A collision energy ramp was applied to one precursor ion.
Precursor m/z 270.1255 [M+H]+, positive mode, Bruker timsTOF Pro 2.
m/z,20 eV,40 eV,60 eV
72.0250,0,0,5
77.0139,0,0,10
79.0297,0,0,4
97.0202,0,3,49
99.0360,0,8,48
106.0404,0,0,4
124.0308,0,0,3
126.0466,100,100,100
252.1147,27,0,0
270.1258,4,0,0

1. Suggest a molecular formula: C12H16FN3O3
2. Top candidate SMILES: O=C(O)C(CNc1ncc(F)cn1)C1CCOCC1
